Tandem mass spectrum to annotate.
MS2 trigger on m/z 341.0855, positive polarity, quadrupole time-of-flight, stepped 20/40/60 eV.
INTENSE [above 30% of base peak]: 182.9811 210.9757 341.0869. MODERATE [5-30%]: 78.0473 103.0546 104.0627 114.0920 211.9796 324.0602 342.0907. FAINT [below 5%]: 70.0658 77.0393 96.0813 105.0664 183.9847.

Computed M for [M+H]+: 341.0855 - 1.0073 = 340.0782
Allowing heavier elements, C15H21BrN2O2 fits at -1.2 ppm (RDBE 6).
Candidate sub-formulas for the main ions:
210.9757 C9H8BrO+, loss of C6H14N2O
182.9811 C8H8Br+, loss of C7H14N2O2
114.0920 C6H12NO+, loss of C9H10BrNO
104.0627 C8H8+, loss of C7H14BrN2O2
103.0546 C8H7+, loss of C7H15BrN2O2
Q: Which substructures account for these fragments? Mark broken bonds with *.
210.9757 *C(=O)c1cc(C)c(Br)cc1C
182.9811 *c1cc(C)c(Br)cc1C
114.0920 *CC1CNCCCO1
104.0627 *c1cc(C)c(*)cc1C
It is 4-bromo-2,5-dimethyl-N-[(1,4-oxazepan-2-yl)methyl]benzamide, C15H21BrN2O2; SMILES string Cc1cc(C(=O)NCC2CNCCCO2)c(C)cc1Br.
